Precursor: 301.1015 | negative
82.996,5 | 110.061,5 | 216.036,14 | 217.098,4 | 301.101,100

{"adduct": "[M-H]-", "candidate_formulas": "C16H18N2O2S (-0.4 ppm), C10H17F3N2O5 (-0.6 ppm), C24H14 (-2.6 ppm), C10H21Cl2FN4O (+3.7 ppm); 24 CHNOPSFCl formulas within 5 ppm", "formula": "C16H18N2O2S", "fragments": "216.036 C11H8N2OS-, 110.061 C6H8NO-, 82.996 C4H3S-", "smiles": "O=C(NC(c1cccnc1)C1CCOCC1)c1ccsc1", "instrument": "Orbitrap ID-X", "collision_energy": "20% (normalized)"}
